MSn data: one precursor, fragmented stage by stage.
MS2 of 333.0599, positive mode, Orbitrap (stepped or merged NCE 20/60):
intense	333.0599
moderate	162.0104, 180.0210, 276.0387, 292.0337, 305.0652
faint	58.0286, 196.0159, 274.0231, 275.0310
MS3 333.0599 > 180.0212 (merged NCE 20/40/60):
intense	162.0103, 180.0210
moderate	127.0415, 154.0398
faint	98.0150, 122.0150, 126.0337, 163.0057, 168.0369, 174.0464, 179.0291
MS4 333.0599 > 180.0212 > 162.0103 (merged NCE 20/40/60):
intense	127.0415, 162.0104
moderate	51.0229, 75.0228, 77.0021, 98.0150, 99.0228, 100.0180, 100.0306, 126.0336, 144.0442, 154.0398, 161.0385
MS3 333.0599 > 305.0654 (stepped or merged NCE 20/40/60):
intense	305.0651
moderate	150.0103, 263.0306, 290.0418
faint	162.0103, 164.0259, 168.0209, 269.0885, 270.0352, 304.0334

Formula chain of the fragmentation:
C17H12ClF2N2O+ -(CO)-> C16H12ClF2N2+
1. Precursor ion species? [M+H]+
2. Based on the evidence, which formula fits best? C17H11ClF2N2O
3. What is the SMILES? CNC(=O)c1cc(-c2c(F)cccc2F)nc2ccc(Cl)cc12
